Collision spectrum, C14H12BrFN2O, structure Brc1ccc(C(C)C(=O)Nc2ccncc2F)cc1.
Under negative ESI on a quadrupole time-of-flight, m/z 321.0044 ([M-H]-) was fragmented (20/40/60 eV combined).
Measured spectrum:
**Tall** 78.919 [Br-] / 321.004 [C14H11BrFN2O-] / 300.998 [C14H10BrN2O-]
**Medium** 182.981 [C8H8Br-] / 111.037 [C5H4FN2-]
